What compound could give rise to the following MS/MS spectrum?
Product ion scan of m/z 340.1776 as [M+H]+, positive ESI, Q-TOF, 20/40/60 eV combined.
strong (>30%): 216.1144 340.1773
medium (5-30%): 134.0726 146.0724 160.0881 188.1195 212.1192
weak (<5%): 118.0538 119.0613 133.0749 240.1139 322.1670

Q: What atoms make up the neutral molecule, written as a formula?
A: C18H21N5O2
Q: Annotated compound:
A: 4-{3-[(3-cyclopropyl-1,2,4-oxadiazol-5-yl)methyl]-3-hydroxypiperidin-1-yl}-6-methylpyridine-3-carbonitrile
Q: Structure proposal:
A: Cc1cc(N2CCCC(O)(Cc3nc(C4CC4)no3)C2)c(C#N)cn1
